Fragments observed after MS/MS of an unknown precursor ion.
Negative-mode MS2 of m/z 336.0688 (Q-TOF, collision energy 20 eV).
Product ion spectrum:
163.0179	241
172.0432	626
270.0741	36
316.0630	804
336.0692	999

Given [M-H]-, one obtains M = 336.0688 + 1.0073 = 337.0761 Da.
10 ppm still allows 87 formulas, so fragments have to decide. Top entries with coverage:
C16H13F2NO5 -0.3 ppm, 100%
C14H15F4NO2S +0.3 ppm, 100%
C19H12FNO4 +3.1 ppm, 100%
C11H13F6NO4 +3.6 ppm, 100%
Fragments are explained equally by C14H15F4NO2S and C16H13F2NO5; identified formula C14H15F4NO2S (+0.3 ppm, RDBE 6).
Top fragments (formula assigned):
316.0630 C14H13F3NO2S-, loss of hydrogen fluoride (FH)
270.0741 C13H11F3NO2-, loss of CH3FS
172.0432 C7H10NO2S-, loss of C7H4F4
163.0179 C7H3F4-, loss of C7H11NO2S
Cleaved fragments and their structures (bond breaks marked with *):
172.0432 *C(=O)NCC1(O)CCSCC1
163.0179 *c1cccc(C(F)(F)F)c1F
So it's O=C(NCC1(O)CCSCC1)c1cccc(C(F)(F)F)c1F, which fits C14H15F4NO2S.
